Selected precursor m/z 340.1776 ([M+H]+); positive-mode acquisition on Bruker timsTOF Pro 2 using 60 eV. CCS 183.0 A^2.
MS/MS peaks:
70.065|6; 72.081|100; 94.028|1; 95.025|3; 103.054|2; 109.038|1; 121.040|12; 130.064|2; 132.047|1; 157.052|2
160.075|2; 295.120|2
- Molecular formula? C18H21N5O2
- Report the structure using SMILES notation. Cc1ccc(NC(=O)c2cnn(CCN(C)C)c2)cc1-c1ncco1
- Name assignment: 1-[2-(dimethylamino)ethyl]-N-[4-methyl-3-(1,3-oxazol-2-yl)phenyl]-1H-pyrazole-4-carboxamide
